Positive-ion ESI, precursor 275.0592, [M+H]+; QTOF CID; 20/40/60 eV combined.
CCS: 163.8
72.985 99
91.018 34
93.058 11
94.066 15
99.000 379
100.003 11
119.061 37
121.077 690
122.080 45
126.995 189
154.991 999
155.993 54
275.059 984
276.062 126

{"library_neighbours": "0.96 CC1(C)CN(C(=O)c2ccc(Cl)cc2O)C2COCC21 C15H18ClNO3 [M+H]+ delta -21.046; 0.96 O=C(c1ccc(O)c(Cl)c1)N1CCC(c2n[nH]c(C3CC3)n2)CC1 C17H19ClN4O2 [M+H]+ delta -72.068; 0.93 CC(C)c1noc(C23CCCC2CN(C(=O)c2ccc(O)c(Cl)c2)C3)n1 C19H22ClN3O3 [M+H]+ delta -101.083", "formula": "C14H11ClN2O2", "smiles": "O=C(c1ccc(O)c(Cl)c1)N1CCc2cnccc21"}
